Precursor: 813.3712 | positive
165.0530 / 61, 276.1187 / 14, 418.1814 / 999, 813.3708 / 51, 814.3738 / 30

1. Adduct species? [2M+Na]+
2. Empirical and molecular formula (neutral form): C21H27F2NO4
3. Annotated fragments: 165.0530 C7H10NaO3+
4. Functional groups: carboxylic acid; amide; alcohol; benzene ring; piperidine; pyrrolidine; aryl fluoride
5. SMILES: CC(C)(CC(=O)O)CC(=O)N1C2CCC1CC(O)(Cc1ccc(F)cc1F)C2
6. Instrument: Bruker timsTOF Pro 2
7. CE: 20/40/60 eV combined
8. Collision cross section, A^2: 278.8
